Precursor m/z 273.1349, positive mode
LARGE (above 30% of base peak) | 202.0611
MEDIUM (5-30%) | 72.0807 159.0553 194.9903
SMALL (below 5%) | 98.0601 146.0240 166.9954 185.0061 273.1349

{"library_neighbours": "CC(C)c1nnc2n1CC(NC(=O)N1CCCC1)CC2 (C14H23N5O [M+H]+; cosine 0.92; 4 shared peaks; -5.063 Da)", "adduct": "[M+H]+", "formula": "C14H16N4O2", "fragments": "202.0611 C10H8N3O2+, 159.0553 C9H7N2O+, 72.0807 C4H10N+", "smiles": "C1CCN(C(=O)Nc2ccc(-c3nnc(C)o3)cc2)C1", "instrument": "Orbitrap ID-X", "collision_energy": "30% (normalized)"}
